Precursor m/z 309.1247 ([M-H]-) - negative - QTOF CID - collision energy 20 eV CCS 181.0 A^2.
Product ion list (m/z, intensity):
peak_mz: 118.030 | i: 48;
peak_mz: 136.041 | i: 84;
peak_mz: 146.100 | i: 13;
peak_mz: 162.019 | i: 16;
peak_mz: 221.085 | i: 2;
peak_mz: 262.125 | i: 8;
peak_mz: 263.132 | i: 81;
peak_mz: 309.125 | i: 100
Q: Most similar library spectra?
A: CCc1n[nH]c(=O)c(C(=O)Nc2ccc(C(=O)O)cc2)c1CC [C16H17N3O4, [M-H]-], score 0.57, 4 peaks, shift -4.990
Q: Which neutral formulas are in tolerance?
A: C9H20FN6O3P (+0.4 ppm), C18H18N2O3 (+0.8 ppm), C11H24ClN4O2P (-1.8 ppm), C16H23O4P (-4.6 ppm), C15H28Cl2S (+10.0 ppm); 40 CHNOPSFCl formulas within 10 ppm
Q: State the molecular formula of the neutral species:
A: C18H18N2O3
Q: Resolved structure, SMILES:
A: O=C(Cc1ccccc1[N+](=O)[O-])Nc1cccc2c1CCCC2
